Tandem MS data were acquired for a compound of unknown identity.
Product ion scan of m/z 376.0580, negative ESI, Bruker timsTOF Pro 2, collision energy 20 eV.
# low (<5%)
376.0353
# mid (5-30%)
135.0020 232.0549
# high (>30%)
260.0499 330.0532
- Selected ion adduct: [M+HCOO]-
- Best-fit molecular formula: C13H12F3N3O2S
- Translate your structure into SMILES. c1cncc2nc(C(=O)N3CCCC(O)(C(F)(F)F)C3)sc12
